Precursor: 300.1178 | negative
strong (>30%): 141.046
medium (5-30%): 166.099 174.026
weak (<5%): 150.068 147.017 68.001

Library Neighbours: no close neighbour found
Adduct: [M-H]-
Neutral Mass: 301.1249
Formula: C16H19N3OS
Groups: amide, tertiary amine, benzene ring, piperidine, thiazole
Smiles: CN1CCC(C(=O)Nc2ncc(-c3ccccc3)s2)CC1
Instrument: Bruker timsTOF Pro 2
Collision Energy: 60 eV
Ccs: 178.2
